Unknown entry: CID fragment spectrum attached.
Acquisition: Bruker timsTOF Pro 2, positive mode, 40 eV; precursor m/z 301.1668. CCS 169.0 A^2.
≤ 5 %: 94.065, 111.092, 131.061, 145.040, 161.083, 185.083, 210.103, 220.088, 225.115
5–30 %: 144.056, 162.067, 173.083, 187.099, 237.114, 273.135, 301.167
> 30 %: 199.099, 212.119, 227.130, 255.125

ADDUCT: [M+H]+
FORMULA: C16H20N4O2
GROUPS: ester; aniline nitrogen; benzene ring; piperidine; pyrimidine
SMILES: CCOC(=O)C1CCCN(c2nc(N)c3ccccc3n2)C1
